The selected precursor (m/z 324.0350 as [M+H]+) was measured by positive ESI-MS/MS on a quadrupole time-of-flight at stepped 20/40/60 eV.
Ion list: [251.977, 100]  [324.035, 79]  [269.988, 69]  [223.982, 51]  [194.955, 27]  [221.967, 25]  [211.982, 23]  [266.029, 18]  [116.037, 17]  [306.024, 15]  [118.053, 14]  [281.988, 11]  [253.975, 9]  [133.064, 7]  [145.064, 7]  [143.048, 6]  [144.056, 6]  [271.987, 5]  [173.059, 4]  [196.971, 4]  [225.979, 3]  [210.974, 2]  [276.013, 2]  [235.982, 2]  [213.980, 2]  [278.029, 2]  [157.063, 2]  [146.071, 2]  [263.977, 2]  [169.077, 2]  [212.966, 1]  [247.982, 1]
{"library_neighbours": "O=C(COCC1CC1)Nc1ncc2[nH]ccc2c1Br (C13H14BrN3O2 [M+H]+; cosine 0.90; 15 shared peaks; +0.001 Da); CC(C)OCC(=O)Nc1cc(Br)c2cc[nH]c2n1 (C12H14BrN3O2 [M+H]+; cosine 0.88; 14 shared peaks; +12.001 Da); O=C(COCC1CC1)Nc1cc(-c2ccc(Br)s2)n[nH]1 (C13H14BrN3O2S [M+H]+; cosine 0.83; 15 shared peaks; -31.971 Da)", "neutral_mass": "323.0269", "formula": "C13H14BrN3O2", "fragments": "269.988 C9H9BrN3O2+; 251.977 C9H7BrN3O+; 223.982 C8H7BrN3+", "smiles": "C(OCC(=O)Nc1cc(Br)c2cc[nH]c2n1)C1CC1"}
